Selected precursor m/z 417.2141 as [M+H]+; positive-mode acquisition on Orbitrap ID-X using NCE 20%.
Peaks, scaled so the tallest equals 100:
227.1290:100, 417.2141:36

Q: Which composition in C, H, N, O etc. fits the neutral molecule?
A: C22H24N8O
Q: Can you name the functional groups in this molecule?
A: pyridine, piperidine, pyrazole, pyrimidine
Q: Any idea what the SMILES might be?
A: Cc1cc(C)n(-c2cc(OCC3CCN(c4ncnc5cnccc45)CC3)ncn2)n1
